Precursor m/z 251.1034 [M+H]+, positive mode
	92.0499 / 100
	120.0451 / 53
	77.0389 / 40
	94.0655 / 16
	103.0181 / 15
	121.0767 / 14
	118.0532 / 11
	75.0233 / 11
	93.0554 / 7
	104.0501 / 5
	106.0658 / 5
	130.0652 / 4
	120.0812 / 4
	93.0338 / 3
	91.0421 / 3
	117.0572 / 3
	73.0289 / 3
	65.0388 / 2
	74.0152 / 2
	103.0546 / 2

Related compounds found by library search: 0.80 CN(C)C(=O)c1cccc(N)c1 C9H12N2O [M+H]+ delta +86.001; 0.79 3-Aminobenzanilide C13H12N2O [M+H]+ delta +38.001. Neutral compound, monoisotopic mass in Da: 250.0954. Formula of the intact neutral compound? C12H14N2O4. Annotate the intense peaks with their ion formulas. 120.0451 C7H6NO+, 92.0499 C6H6N+, 77.0389 C6H5+. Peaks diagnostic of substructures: 77.0389 = phenyl. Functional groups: carboxylic acid; amide; benzene ring. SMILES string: CNC(=O)c1ccc(NC(=O)CCC(=O)O)cc1. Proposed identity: 3-{[4-(methylcarbamoyl)phenyl]carbamoyl}propanoic acid. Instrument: Bruker timsTOF Pro 2. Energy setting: 60 eV. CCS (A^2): 160.5.
